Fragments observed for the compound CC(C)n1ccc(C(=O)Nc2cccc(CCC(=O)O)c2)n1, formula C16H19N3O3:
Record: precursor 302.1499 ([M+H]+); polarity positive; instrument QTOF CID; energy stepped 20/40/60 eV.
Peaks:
95.024 100
137.071 99
148.076 7
266.129 3
284.140 6
302.150 4
CCS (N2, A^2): 172.6
